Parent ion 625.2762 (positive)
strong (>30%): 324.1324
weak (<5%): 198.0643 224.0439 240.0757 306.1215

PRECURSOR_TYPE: [2M+Na]+
Neutral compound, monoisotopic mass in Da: 301.1426
Formula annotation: C16H19N3O3
Interpreted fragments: 324.1324 C16H19N3NaO3+, 240.0757 C13H10N3O2+, 224.0439 C10H7N3NaO2+, 198.0643 C9H9N3NaO+
Assigned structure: O=C(CC1(O)CCCC1)Nc1cccc(-n2cc[nH]c2=O)c1
Putative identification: 2-(1-hydroxycyclopentyl)-N-[3-(2-oxo-2,3-dihydro-1H-imidazol-1-yl)phenyl]acetamide
Instrument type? Bruker timsTOF Pro 2
CE: 20/40/60 eV combined
Collision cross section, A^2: 243.5
